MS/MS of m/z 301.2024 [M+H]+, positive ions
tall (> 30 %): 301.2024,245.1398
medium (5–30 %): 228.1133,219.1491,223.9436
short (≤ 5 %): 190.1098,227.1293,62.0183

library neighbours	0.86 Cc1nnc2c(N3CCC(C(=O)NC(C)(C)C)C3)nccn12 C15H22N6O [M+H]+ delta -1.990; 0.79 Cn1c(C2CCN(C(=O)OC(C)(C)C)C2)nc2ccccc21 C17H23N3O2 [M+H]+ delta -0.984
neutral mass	300.1950
candidate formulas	C17H24N4O (+0.4 ppm), C9H26ClFN8 (-0.6 ppm), C17H32S2 (+1.9 ppm), C14H25FN4O2 (-3.4 ppm), C16H28O5 (+4.8 ppm); 6 CHNOPSFCl formulas within 5 ppm
formula	C17H24N4O
neutral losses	C4H8 (butene) to 245.1398
smiles	C(#N)c1c(C)cc(C)nc1N1CCC(C(=O)NC(C)(C)C)C1
instrument	Orbitrap ID-X
collision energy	NCE 20
